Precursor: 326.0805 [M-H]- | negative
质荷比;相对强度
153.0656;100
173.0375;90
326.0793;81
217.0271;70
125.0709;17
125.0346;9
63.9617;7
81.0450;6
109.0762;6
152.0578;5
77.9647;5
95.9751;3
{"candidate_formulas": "C16H22ClNS2 (-1.4 ppm), C12H19ClFNO6 (-2.2 ppm), C11H19F2N3O2S2 (-2.7 ppm), C13H17N3O5S (-3.4 ppm); 36 CHNOPSFCl formulas within 5 ppm", "formula": "C13H17N3O5S", "smiles": "CCN1C=C(C(=O)OCc2c(C)noc2C)C(C)=NS1(=O)=O", "name": "(3,5-DIMETHYL-4-ISOXAZOLYL)METHYL 2-ETHYL-5-METHYL-2H-1,2,6-THIADIAZINE-4-CARBOXYLATE 1,1-DIOXIDE", "instrument": "Orbitrap ID-X", "collision_energy": "NCE 20"}
